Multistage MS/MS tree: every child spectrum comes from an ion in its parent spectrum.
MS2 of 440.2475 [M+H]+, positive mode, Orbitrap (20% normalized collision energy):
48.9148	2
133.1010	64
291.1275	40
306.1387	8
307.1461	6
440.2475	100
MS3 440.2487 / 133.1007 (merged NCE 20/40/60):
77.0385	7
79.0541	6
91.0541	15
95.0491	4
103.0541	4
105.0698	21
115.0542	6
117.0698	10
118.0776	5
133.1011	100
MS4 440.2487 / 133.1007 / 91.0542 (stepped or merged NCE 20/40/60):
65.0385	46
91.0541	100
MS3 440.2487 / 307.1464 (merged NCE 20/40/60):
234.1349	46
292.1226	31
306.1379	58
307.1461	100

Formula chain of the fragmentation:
C24H34N5OS+, minus C14H21N5OS gives C10H13+, minus C3H6 gives C7H7+
1. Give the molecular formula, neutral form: C24H33N5OS
2. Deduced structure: Cc1cc(C)c(CNC(=O)C2CCN(c3cnc(N4CCSCC4)nc3)CC2)c(C)c1
3. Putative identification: 1-[2-(THIOMORPHOLIN-4-YL)PYRIMIDIN-5-YL]-N-[(2,4,6-TRIMETHYLPHENYL)METHYL]PIPERIDINE-4-CARBOXAMIDE
